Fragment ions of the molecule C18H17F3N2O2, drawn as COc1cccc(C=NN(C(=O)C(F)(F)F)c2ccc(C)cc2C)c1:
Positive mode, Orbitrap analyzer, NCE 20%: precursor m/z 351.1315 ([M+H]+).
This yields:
Abundant [> 30 %]: 216.0635 [C10H9F3NO+] / 136.0755 [C8H10NO+]
Less abundant [5–30 %]: 351.1323 [C18H18F3N2O2+] / 121.0645
Low abundance [≤ 5 %]: 217.0712 [C10H10F3NO+] / 215.0798 [C10H10F3N2+]
